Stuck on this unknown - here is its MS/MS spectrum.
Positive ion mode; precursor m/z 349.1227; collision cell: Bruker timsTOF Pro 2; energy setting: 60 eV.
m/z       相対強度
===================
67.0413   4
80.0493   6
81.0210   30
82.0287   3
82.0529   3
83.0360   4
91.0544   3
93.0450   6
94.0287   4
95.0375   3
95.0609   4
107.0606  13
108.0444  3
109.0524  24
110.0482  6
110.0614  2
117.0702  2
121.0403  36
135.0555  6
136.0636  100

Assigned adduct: [M+H]+. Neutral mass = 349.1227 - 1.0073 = 348.1154 Da.
formula_candidates=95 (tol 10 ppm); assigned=C17H20N2O4S; error=+3.0 ppm; rdbe=9
Identify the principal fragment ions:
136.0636 C7H8N2O+, loss of C10H13O3S
121.0403 C6H5N2O+, loss of C11H16O3S
109.0524 C6H7NO+, loss of C11H14NO3S
107.0606 C6H7N2+, loss of C11H14O4S
80.0493 C5H6N+, loss of C12H15NO4S
Observed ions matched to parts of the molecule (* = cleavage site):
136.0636 *CCn1cc(N*)ccc1=O
121.0403 *Cn1cc(N*)ccc1=O
109.0524 *Cn1cc(*)ccc1=O
Output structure COCCn1cc(NS(=O)(=O)c2ccc3c(c2)CCC3)ccc1=O, formula C17H20N2O4S.
